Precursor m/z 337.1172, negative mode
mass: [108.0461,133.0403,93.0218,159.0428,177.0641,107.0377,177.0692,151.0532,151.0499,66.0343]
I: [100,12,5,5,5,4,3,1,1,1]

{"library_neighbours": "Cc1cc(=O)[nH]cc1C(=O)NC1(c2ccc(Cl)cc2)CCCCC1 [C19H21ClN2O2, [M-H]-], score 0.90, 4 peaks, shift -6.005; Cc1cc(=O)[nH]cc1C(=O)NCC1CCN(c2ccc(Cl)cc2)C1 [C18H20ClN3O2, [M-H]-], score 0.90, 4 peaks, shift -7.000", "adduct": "[M-H]-", "formula": "C17H17F3N2O2", "precursor_ion": "C17H16F3N2O2-", "smiles": "Cc1cc(=O)c(C(=O)NC(C)Cc2ccccc2C(F)(F)F)c[nH]1", "instrument": "Bruker timsTOF Pro 2", "collision_energy": "60 eV", "ccs": "175.1"}
